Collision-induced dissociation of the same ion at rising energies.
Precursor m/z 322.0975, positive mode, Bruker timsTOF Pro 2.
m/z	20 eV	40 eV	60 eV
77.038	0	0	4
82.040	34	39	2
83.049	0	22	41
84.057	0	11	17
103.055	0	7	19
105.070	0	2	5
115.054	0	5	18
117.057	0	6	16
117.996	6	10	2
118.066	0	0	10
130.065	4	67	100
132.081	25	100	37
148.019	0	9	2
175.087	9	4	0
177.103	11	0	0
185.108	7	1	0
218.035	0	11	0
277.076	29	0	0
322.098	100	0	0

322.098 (C13H16N5O3S+) dominates at low energy and 130.065 (C9H8N+) at high energy.
{"adduct": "[M+H]+", "formula": "C13H15N5O3S", "smiles": "Cn1nncc1S(=O)(=O)N1Cc2ccccc2CC1C(N)=O", "name": "(3S)-2-[(1-methyl-1H-1,2,3-triazol-5-yl)sulfonyl]-1,2,3,4-tetrahydroisoquinoline-3-carboxamide"}
